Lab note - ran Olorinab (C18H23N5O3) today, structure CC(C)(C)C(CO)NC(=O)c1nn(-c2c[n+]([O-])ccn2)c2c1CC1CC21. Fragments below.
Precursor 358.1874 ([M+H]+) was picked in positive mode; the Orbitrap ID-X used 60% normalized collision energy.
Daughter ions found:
55.0541 205
118.0524 141
169.0636 173
170.0716 156
195.0667 999
196.0746 157
241.0727 209
259.0831 984
